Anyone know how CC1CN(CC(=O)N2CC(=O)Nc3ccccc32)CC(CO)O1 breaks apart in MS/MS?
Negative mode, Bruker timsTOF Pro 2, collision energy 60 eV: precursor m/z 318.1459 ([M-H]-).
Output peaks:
117.0465 (100, C7H5N2-), 133.0407 (55, C7H5N2O-), 145.0410 (43, C8H5N2O-), 145.0506 (11), 147.0543 (6)
CCS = 170.0
